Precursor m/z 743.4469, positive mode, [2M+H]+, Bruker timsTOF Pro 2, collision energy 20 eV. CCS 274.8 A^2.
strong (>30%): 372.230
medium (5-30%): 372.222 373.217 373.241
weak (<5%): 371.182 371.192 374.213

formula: C21H29N3O3
